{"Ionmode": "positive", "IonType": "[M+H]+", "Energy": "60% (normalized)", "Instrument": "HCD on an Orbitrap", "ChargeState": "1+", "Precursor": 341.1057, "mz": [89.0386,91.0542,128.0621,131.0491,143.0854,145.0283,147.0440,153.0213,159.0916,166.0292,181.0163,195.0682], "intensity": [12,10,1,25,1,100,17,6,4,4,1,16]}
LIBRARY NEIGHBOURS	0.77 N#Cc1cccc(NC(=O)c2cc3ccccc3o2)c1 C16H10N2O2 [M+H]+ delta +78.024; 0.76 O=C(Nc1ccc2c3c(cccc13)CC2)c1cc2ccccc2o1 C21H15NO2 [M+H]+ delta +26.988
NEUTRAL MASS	340.0979
CANDIDATE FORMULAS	C19H17ClN2O2 (+1.7 ppm), C10H18F5N2O3P (+2.7 ppm), C17H16N4O2S (-2.9 ppm), C13H18F2O8 (+4.3 ppm); 45 CHNOPSFCl formulas within 5 ppm
FORMULA	C19H17ClN2O2
RDBE	12
GROUPS	amide; aniline nitrogen; benzene ring; pyrrolidine; furan; aryl chloride
SMILES	O=C(Nc1cccc(Cl)c1N1CCCC1)c1cc2ccccc2o1
